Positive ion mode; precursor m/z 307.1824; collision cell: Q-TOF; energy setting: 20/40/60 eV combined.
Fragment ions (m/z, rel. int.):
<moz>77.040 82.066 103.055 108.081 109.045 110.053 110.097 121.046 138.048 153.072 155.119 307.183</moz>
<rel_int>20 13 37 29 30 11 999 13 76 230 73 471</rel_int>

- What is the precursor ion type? [M+H]+
- State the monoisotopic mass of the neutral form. 306.1744
- What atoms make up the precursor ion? C17H24FN2O2+
- Which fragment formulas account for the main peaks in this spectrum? 155.119 C8H15N2O+, 153.072 C9H10FO+, 138.048 C8H7FO+, 110.097 C7H12N+, 109.045 C7H6F+
- Ion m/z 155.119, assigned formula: C8H15N2O+
- How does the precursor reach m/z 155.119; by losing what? C9H9FO
- Identify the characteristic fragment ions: 109.045 = fluorobenzyl
- Provide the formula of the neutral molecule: C17H23FN2O2
- Determine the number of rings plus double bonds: 7
- Structural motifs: amide; methoxy; tertiary amine; benzene ring; pyrrolidine; aryl fluoride
- Structure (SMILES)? O(C)c1cc(C(C)NC(=O)C23CCCN2CCC3)ccc1F
